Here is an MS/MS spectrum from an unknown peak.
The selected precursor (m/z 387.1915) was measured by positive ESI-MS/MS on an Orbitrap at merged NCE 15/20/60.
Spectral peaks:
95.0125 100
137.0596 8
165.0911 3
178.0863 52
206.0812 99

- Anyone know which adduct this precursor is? [M+H]+
- Which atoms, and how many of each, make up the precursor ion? C21H27N2O5+
- Single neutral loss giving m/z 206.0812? C10H15NO2
- Elemental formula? C21H26N2O5
- DBE: 10
- Substructure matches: amide; methoxy; benzene ring; piperidine; furan
- SMILES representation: C1CCN(C(=O)c2ccco2)C(C(=O)NCc2ccc(OCC)c(OC)c2)C1
